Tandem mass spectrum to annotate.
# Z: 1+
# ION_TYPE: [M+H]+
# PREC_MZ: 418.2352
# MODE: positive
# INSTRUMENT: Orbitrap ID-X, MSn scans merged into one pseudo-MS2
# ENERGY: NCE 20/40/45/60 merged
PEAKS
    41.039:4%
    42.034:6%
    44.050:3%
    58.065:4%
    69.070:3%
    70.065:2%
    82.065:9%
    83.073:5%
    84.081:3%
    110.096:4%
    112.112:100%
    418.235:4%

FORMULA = C23H27N7O
SMILES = CCOc1ccc2cc(-c3nn(CC4CCN(C)CC4)c4ncnc(N)c34)ccc2n1
